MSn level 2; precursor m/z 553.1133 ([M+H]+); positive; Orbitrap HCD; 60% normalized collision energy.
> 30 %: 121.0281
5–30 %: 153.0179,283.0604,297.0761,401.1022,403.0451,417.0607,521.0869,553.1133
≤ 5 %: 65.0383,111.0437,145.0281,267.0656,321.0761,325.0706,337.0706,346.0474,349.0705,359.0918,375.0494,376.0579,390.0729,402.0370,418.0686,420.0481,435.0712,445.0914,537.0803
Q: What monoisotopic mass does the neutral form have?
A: 552.1056
Q: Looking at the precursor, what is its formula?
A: C31H21O10+
Q: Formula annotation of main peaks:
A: 521.0869 C30H17O9+, 417.0607 C23H13O8+, 153.0179 C7H5O4+
Q: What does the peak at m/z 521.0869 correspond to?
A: C30H17O9+
Q: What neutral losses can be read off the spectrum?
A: CH4O (methanol) to 521.0869
Q: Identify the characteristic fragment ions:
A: 153.0179 = flavonoid A-ring RDA ion (1,3A+)
Q: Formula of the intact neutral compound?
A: C31H20O10
Q: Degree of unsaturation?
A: 22
Q: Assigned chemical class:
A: Phenylpropanoids and polyketides / Flavonoids
Q: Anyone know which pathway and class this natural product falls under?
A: Shikimates and Phenylpropanoids / Flavonoids
Q: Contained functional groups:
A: phenol; methoxy; benzene ring
Q: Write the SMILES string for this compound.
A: COc1ccc(-c2cc(=O)c3c(O)cc(O)cc3o2)cc1-c1c(O)cc(O)c2c(=O)cc(-c3ccc(O)cc3)oc12
Q: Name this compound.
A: Bilobetin
